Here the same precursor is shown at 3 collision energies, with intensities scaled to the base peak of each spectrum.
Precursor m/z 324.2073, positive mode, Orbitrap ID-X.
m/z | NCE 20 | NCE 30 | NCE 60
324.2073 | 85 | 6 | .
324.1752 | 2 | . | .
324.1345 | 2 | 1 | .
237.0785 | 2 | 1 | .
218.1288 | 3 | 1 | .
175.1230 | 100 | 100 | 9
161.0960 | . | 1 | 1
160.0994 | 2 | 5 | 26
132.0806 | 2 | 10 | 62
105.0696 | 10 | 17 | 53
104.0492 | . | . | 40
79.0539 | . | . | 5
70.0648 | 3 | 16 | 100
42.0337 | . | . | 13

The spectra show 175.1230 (C11H15N2+) as the strongest signal at low energy, with 70.0648 (C4H8N+) taking its place at high energy.
Adduct	[M+H]+
Fragments	175.1230 C11H15N2+; 160.0994 C10H12N2+; 132.0806 C9H10N+; 105.0696 C8H9+; 104.0492 C7H6N+; 70.0648 C4H8N+; 42.0337 C2H4N+
Formula	C20H25N3O
Smiles	Cc1ccc(CNC(=O)CN2CCN(c3ccccc3)CC2)cc1
